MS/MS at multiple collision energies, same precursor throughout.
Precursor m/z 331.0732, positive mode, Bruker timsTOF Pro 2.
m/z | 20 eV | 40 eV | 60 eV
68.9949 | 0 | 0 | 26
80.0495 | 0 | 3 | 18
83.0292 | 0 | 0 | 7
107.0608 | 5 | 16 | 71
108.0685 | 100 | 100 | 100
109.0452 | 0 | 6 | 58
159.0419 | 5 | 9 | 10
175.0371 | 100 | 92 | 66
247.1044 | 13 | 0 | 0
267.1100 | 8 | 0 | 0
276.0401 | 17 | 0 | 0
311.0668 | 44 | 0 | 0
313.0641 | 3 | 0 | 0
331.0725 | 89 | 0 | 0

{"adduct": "[M+H]+", "fragments": "311.0668 C14H13F2N2O2S+; 159.0419 C8H6F3+; 109.0452 C7H6F+; 108.0685 C6H8N2+; 107.0608 C6H7N2+; 68.9949 CF3+", "formula": "C14H13F3N2O2S", "smiles": "C(F)(F)(F)c1ccc(CS(=O)(=O)Cc2cnc(C)cn2)cc1"}
